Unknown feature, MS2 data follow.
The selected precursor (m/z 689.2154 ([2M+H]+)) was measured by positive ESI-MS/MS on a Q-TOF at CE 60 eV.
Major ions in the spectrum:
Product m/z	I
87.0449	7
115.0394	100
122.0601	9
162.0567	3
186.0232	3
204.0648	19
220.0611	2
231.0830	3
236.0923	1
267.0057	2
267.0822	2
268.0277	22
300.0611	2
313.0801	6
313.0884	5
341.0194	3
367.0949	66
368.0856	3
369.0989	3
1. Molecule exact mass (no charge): 344.1042
2. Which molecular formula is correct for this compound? C14H20N2O6S
3. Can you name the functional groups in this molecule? ester; amide; methoxy; sulfonamide; benzene ring
4. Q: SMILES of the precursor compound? c1c(S(=O)(=O)N(C)C)ccc(OC)c1NC(=O)CCC(=O)OC
5. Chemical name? methyl 3-{[5-(dimethylsulfamoyl)-2-methoxyphenyl]carbamoyl}propanoate
